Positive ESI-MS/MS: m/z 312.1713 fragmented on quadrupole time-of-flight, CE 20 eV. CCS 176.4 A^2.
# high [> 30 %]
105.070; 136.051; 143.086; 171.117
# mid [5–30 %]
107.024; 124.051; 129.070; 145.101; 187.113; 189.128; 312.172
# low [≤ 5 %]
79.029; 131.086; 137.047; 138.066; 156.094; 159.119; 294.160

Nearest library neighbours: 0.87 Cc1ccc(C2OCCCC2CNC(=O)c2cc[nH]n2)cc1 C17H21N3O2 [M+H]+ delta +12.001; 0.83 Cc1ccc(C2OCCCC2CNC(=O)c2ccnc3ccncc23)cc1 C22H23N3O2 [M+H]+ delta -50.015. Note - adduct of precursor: [M+H]+. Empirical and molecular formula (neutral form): C18H21N3O2. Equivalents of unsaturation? 10. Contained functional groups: amide; benzene ring. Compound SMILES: Cc1ccc(C2OCCCC2CNC(=O)c2cnccn2)cc1.
